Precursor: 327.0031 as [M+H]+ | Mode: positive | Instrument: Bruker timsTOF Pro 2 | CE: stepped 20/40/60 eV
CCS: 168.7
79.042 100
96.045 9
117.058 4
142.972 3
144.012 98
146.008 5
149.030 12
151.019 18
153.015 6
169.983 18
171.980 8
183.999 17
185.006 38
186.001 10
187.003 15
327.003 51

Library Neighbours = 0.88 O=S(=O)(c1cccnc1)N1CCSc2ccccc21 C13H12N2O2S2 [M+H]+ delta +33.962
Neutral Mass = 325.9950
Formula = C13H11ClN2O2S2
Fragments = 169.983 C7H5ClNS+, 144.012 C5H6NO2S+, 79.042 C5H5N+
Rdbe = 9
Smiles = O=S(=O)(c1cccnc1)N1CCSc2ccc(Cl)cc21
